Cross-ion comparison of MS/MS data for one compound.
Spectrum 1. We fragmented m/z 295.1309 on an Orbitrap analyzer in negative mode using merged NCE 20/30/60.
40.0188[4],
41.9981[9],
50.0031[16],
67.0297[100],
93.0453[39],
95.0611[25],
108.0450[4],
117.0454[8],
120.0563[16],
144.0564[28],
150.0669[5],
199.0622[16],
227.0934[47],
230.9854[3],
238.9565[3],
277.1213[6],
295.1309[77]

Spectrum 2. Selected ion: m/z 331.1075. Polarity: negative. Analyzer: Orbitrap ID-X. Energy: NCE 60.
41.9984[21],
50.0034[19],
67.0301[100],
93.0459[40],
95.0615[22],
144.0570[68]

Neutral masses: 296.1382 from 295.1309 as [M-H]-; 296.1381 from 331.1075 as [M+Cl]-.
{"formula": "C15H16N6O", "fragments": "from the [M+Cl]- precursor, 144.0570 C8H6N3-, 95.0615 C5H7N2-, 93.0459 C5H5N2-, 67.0301 C3H3N2-, 41.9984 CNO-", "smiles": "CCc1cc(C(=O)NCc2cccnc2-n2ccnc2)n[nH]1"}
